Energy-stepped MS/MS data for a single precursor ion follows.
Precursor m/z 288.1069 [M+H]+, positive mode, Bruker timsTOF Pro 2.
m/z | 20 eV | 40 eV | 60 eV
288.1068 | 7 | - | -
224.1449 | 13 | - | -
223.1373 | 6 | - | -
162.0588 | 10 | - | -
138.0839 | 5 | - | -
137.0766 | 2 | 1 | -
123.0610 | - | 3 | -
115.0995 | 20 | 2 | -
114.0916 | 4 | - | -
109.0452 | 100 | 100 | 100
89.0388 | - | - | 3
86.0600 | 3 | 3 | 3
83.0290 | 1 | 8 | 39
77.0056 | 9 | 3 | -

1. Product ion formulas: 115.0995 C6H13NO+; 109.0452 C7H6F+
2. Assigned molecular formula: C13H18FNO3S
3. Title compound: 2-[(3-fluorophenyl)methanesulfonyl]-N-propylpropanamide
4. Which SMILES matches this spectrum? C(C)CNC(=O)C(C)S(=O)(=O)Cc1cccc(F)c1
